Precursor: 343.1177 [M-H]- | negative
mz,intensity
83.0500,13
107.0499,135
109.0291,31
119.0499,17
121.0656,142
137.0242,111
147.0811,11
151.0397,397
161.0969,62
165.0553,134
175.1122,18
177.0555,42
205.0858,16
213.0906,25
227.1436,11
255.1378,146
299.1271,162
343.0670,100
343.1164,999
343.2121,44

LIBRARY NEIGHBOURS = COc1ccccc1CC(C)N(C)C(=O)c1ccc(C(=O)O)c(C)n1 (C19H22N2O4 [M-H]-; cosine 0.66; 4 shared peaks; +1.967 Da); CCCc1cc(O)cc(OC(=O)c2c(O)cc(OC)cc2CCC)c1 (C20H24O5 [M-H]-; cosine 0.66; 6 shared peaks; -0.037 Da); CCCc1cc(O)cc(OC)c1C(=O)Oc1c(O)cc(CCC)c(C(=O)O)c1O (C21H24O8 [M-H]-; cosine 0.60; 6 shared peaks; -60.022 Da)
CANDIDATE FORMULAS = C14H29ClO3S2 (+0.9 ppm), C19H20O6 (-2.9 ppm), C15H22ClFN4S (+3.5 ppm), C10H22F2N6OS2 (-4.3 ppm); 37 CHNOPSFCl formulas within 5 ppm
FORMULA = C19H20O6
FRAGMENTS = 299.1271 C18H19O4-; 255.1378 C17H19O2-; 165.0553 C9H9O3-; 161.0969 C11H13O-; 151.0397 C8H7O3-; 137.0242 C7H5O3-; 121.0656 C8H9O-; 107.0499 C7H7O-
CLASS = Lactones / Gamma butyrolactones
SMILES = CC1CC2(O)OC(=O)C3=C2C(CCC3)C12CC(c1ccoc1)OC2=O
INSTRUMENT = Orbitrap ID-X
COLLISION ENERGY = NCE 20%
